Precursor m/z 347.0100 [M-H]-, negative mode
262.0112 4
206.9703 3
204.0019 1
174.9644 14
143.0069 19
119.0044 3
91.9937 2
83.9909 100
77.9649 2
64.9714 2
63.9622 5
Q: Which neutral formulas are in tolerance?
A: C13H14ClFN2O2S2 (+1.0 ppm), C9H16O10S2 (-3.5 ppm), C18H11ClF2OS (-4.1 ppm), C11H5FN8O3S (-4.8 ppm); 144 CHNOPSFCl formulas within 10 ppm
Q: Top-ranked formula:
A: C13H14ClFN2O2S2
Q: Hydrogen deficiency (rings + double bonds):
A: 7
Q: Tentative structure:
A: CCC(NS(=O)(=O)Cc1ccc(F)c(Cl)c1)c1nccs1
Q: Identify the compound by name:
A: 1-(3-chloro-4-fluorophenyl)-N-[1-(1,3-thiazol-2-yl)propyl]methanesulfonamide
Q: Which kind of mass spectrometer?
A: Bruker timsTOF Pro 2
Q: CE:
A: 40 eV
Q: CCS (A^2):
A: 171.3
